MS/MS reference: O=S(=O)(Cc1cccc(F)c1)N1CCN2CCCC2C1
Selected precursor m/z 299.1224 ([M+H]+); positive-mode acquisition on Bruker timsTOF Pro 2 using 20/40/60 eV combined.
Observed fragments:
81.0588 4
82.0658 2
83.0304 11
84.0822 16
96.0819 2
109.0459 100
125.1084 17
126.1158 8
235.1614 12
299.1231 86
CCS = 165.6
